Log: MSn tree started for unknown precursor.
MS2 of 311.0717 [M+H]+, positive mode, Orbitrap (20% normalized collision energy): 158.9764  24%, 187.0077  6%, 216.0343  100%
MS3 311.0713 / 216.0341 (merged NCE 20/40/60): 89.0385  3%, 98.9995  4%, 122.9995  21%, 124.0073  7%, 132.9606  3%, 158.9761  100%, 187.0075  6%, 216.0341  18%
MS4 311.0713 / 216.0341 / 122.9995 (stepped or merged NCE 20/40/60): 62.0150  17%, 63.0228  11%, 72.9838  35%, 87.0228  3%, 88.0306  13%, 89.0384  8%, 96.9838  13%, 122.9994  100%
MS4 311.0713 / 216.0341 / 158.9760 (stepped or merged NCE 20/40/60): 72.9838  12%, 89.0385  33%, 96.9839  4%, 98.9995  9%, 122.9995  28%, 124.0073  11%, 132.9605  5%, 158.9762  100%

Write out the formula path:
C15H17Cl2N2O+, minus C5H5NO gives C10H12Cl2N+, minus C3H8ClN gives C7H4Cl+
C15H17Cl2N2O+, minus C5H5NO gives C10H12Cl2N+, minus C3H7N gives C7H5Cl2+
- Formula: C15H16Cl2N2O
- Identify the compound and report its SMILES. CC(CNCc1ccc(Cl)c(Cl)c1)Oc1ccccn1
